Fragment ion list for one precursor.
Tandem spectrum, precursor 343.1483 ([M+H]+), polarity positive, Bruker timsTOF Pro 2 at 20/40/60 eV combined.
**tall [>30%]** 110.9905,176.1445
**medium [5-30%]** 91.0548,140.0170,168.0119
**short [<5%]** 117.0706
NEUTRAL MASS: 342.1402
PRECURSOR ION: C19H23N2O2S+
FRAGMENTS: 176.1445 C12H18N+, 168.0119 C7H6NO2S+, 140.0170 C6H6NOS+, 110.9905 C5H3OS+, 91.0548 C7H7+
DIAGNOSTIC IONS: 91.0548 = benzyl/tropylium
FORMULA: C19H22N2O2S
RDBE: 10
GROUPS: amide, benzene ring, piperidine, thiophene
SMILES: O=C(NCC(=O)N1CCC(Cc2ccccc2)CC1)c1cccs1
